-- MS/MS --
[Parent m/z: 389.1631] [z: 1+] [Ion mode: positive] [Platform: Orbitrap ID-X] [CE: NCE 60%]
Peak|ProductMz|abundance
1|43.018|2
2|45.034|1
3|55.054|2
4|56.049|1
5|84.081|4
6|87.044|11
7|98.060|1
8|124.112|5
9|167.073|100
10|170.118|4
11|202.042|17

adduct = [M+H]+
formula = C21H25ClN2O3
name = Bepotastine
smiles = O=C(O)CCCN1CCC(OC(c2ccc(Cl)cc2)c2ccccn2)CC1
